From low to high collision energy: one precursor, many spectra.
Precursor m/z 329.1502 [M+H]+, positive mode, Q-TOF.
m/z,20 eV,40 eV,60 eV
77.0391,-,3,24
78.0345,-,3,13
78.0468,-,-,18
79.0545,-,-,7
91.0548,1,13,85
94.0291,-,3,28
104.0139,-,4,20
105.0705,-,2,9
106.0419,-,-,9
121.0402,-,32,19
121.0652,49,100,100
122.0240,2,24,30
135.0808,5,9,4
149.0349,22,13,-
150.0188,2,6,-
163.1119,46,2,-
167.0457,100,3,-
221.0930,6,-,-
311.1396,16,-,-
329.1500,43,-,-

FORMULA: C18H20N2O4
SMILES: COc1cccc(C(C)(C)CNC(=O)c2cccc(C(=O)O)n2)c1
NAME: 6-{[2-(3-methoxyphenyl)-2-methylpropyl]carbamoyl}pyridine-2-carboxylic acid
